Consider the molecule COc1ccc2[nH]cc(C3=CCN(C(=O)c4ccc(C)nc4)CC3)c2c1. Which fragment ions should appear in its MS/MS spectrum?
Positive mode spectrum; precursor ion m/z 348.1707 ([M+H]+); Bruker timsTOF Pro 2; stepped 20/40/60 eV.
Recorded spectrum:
ms2:
- [149.071, 100]
- [348.171, 38]
- [227.119, 31]
- [122.061, 12]
- [121.077, 12]
- [93.057, 11]
- [94.066, 7]
- [212.107, 7]
- [92.050, 6]
- [131.061, 4]
- [160.075, 3]
CCS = 183.4
